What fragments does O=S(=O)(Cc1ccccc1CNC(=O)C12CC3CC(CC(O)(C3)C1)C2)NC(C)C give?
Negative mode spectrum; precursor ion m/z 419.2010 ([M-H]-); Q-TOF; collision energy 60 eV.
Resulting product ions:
  122.0286; 100
  105.9962; 50
  64.9700; 39
  113.0432; 23
  116.0507; 21
  269.1547; 17
  296.1663; 6
  296.1582; 6
  169.0591; 5
  284.1706; 4
Collision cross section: 206.4
